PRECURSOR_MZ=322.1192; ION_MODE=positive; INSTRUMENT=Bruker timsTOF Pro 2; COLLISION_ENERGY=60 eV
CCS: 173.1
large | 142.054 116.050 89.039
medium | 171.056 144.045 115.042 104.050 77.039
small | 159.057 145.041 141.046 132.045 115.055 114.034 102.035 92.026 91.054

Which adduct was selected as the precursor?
[M+H]+
Write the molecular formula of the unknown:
C18H15N3O3
SMILES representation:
COc1ccccc1NC(=O)c1nn(-c2ccccc2)ccc1=O
